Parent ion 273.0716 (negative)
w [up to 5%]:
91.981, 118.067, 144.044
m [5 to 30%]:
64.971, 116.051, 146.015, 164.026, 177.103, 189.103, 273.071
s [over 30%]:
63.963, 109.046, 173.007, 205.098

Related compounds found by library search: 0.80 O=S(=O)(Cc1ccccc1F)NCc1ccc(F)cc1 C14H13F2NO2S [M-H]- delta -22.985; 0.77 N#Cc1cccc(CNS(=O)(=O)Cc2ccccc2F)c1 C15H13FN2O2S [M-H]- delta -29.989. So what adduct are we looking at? [M-H]-. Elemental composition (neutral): C11H15FN2O3S. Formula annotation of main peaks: 164.026 C4H8N2O3S-, 146.015 C4H6N2O2S-, 109.046 C7H6F-, 64.971 HO2S-, 63.963 O2S-. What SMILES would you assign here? N(CC(=O)NCC)S(=O)(=O)Cc1ccccc1F. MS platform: Bruker timsTOF Pro 2. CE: stepped 20/40/60 eV. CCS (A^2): 160.6.
